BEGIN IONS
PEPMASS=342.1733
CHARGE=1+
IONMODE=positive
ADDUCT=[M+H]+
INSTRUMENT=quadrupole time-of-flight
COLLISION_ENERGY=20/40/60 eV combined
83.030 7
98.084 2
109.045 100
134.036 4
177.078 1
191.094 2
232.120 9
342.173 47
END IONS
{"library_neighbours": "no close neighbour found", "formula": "C18H20FN5O", "precursor_ion": "C18H21FN5O+", "smiles": "Cn1ncc(C(=O)N2CCCN(Cc3ccc(F)cc3)CC2)c1C#N"}
